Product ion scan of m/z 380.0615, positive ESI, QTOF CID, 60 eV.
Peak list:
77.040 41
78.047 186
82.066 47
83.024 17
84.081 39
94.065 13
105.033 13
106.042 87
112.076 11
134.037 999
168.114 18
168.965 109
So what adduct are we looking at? [M+H]+. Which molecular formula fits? C16H18BrN3O3. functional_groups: carboxylic acid, tertiary amine, benzene ring, piperidine, aryl bromide. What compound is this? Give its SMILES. Cc1noc(C2CCN(C(C(=O)O)c3ccccc3Br)CC2)n1. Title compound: 2-(2-bromophenyl)-2-[4-(3-methyl-1,2,4-oxadiazol-5-yl)piperidin-1-yl]acetic acid.
